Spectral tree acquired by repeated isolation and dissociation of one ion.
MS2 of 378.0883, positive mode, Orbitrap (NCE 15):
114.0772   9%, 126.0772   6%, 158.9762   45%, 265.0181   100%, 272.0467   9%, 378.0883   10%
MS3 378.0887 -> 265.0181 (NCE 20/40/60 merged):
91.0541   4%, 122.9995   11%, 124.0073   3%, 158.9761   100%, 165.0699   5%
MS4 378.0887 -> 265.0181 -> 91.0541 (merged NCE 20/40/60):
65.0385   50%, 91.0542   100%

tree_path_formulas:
C17H18Cl2N5O+ -(C3H7N5)-> C14H11Cl2O+ -(C7H4Cl2O)-> C7H7+
adduct	[M+H]+
formula	C17H17Cl2N5O
smiles	CCn1nnc(NCc2ccccc2OCc2ccc(Cl)cc2Cl)n1
